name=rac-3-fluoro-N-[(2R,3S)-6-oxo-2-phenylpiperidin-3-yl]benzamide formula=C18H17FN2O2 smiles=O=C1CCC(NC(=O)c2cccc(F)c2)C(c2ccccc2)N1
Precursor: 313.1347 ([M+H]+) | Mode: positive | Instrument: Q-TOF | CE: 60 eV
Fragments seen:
Large [30-100%] at m/z 95.0293 [C6H4F+].
Medium [5-30%] at m/z 74.0151 [C6H2+], 75.0229 [C6H3+], 91.0544 [C7H7+], 123.0245 [C7H4FO+].
Small [0-5%] at m/z 103.0547 [C8H7+], 115.0544 [C9H7+], 120.0811 [C8H10N+], 128.0628, 129.0695 [C10H9+].
Ion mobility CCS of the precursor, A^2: 177.1
